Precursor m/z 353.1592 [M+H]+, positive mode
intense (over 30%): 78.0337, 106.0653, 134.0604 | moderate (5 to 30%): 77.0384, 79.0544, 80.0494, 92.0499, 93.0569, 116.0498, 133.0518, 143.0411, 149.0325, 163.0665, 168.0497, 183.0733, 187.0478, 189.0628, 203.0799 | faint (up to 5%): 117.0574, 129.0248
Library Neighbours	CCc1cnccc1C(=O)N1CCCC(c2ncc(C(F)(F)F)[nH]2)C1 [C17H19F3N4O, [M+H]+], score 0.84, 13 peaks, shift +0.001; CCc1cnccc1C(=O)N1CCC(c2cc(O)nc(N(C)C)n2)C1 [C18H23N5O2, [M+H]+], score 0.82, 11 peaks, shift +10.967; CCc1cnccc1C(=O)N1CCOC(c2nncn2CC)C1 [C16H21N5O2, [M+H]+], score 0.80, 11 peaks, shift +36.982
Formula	C17H19F3N4O
Smiles	CCc1cnccc1C(=O)NCC1CCc2nc(C(F)(F)F)cn2C1
Name	3-ethyl-N-{[2-(trifluoromethyl)-5H,6H,7H,8H-imidazo[1,2-a]pyridin-6-yl]methyl}pyridine-4-carboxamide
Instrument	Bruker timsTOF Pro 2
Collision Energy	60 eV
Ccs	181.6
